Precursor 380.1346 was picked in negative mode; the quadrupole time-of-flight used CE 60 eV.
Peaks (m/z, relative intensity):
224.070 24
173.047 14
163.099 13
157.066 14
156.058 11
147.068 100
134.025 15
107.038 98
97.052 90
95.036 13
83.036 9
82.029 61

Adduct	[M-H]-
Formula	C17H18F3N5O2
Groups	amide, aniline nitrogen, benzene ring, trifluoromethyl
Smiles	c12ncnn1C(C)C(C(=O)Nc1ccc(OCC(F)(F)F)cc1)=C(C)N2C
